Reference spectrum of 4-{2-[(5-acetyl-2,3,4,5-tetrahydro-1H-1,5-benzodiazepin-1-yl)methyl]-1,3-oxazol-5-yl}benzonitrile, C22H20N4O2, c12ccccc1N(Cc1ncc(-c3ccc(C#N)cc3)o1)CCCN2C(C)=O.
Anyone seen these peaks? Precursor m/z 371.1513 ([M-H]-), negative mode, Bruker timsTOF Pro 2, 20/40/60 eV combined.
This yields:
127.0304(27) <C8H3N2->
128.0515(5) <C9H6N->
167.0640(4) <C11H7N2->
169.0412(52) <C10H5N2O->
201.1042(3) <C12H13N2O->
297.0903(4)
371.1522(100) <C22H19N4O2->
CCS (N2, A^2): 195.2
